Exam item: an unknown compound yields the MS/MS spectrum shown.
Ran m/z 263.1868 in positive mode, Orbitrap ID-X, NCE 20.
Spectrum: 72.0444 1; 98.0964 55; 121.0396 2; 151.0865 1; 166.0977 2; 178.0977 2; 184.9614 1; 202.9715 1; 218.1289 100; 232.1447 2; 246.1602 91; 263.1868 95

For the [M+H]+ case the neutral comes to 263.1868 - 1.0073 = 262.1795 Da.
Candidate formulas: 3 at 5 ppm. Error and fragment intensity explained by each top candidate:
C14H22N4O +0.6 ppm, 99%
C14H30S2 +2.4 ppm, 0%
C11H23FN4O2 -3.7 ppm, 22%
The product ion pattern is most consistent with C14H22N4O (mass error +0.6 ppm, RDBE 6).
Peak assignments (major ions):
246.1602 C14H20N3O+, loss of ammonia (H3N)
218.1289 C12H16N3O+, loss of dimethylamine or ethylamine (C2H7N)
98.0964 C6H12N+, loss of C8H11N3O
Annotation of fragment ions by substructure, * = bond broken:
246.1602 *CCC1CCN(c2ccc(C(=O)N(C)C)cn2)C1
Annotation: CN(C)C(=O)c1ccc(N2CCC(CCN)C2)nc1, C14H22N4O
